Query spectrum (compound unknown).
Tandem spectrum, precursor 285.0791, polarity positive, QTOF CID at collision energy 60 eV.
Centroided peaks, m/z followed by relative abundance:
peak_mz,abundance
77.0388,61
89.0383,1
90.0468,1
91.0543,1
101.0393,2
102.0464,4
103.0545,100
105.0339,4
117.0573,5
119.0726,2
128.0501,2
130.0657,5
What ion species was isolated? [M+H]+. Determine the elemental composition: C16H13ClN2O. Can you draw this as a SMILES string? c1cccc(NCc2coc(-c3ccccc3)n2)c1Cl.
